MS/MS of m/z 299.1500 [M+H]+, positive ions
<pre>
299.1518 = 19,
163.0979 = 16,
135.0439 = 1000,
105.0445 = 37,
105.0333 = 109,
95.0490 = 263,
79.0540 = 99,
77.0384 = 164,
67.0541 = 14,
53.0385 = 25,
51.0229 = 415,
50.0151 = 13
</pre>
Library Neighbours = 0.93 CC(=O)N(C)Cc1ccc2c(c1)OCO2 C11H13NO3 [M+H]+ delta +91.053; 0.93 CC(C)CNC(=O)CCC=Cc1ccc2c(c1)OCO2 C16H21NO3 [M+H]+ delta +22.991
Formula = C16H18N4O2
Precursor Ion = C16H19N4O2+
Fragments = 135.0439 C8H7O2+, 105.0445 C6H5N2+, 105.0333 C7H5O+, 95.0490 C6H7O+, 79.0540 C6H7+, 77.0384 C6H5+, 51.0229 C4H3+
Diagnostic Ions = 135.0439 = methylenedioxybenzyl or methoxybenzoyl, 77.0384 = phenyl
Class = Piperazines
Smiles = c1cnc(N2CCN(Cc3ccc4c(c3)OCO4)CC2)nc1
Name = piribedil
Instrument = Orbitrap ID-X, MSn scans merged into one pseudo-MS2
Collision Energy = merged NCE 20/30/40/60
